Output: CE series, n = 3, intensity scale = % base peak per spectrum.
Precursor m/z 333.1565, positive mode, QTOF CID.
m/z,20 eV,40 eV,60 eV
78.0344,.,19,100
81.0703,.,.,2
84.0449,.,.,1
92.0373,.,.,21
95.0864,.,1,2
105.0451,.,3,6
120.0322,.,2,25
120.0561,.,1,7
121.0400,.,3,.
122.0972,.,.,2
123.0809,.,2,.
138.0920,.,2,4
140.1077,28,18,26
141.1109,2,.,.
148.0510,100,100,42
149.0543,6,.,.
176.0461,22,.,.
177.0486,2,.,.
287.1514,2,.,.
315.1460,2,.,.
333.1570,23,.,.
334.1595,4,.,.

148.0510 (C7H6N3O+) rules the low-energy spectrum, and 78.0344 (C5H4N+) rules the high-energy one.
ADDUCT	[M+H]+
FORMULA	C16H20N4O4
SMILES	O=C(O)CCC1CCCCN1C(=O)Cn1nc2ccccn2c1=O
